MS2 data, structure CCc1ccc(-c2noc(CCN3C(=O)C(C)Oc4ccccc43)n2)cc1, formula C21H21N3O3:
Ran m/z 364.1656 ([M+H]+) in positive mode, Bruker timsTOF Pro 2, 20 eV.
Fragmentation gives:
{147.0927, 7}[C9H11N2+] {148.0769, 21}[C9H10NO+] {164.0717, 5}[C9H10NO2+] {176.0713, 75}[C10H10NO2+] {201.1031, 34}[C12H13N2O+] {218.0819, 100} {364.1668, 14}[C21H22N3O3+]
